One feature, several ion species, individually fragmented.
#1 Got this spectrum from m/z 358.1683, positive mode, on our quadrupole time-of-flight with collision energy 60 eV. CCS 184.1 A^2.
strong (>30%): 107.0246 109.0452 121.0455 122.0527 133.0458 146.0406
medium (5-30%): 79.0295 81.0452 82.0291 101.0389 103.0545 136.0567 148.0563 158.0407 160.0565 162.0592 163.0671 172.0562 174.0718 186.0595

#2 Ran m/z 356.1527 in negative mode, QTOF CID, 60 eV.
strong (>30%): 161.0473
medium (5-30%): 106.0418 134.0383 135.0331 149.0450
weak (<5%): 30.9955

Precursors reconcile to 357.1610 from 358.1683 as [M+H]+; 357.1600 from 356.1527 as [M-H]-.
{"formula": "C18H20FN5O2", "fragments": "from the [M+H]+ precursor, 146.0406 C9H5FN+, 133.0458 C9H6F+, 122.0527 C8H7F+, 121.0455 C8H6F+, 109.0452 C7H6F+", "smiles": "Cc1noc2ncnc(NCC(c3cccc(F)c3)N3CCOCC3)c12"}
